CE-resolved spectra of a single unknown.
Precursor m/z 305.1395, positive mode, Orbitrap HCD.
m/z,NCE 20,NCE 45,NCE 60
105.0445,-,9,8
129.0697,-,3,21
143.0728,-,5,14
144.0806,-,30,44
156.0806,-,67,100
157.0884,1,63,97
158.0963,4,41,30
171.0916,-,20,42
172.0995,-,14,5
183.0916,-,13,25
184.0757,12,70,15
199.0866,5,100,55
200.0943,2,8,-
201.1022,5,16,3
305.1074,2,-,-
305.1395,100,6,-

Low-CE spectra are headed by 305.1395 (C18H17N4O+); high-CE spectra are headed by 156.0806 (C11H10N+).
- Adduct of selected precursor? [M+H]+
- Identify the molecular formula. C18H16N4O
- Write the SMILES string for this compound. Cc1ccc2nc(C)c(C(=O)NN=Cc3cccnc3)cc2c1
- What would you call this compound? 2,6-dimethyl-N'-(3-pyridinylmethylene)-3-quinolinecarbohydrazide
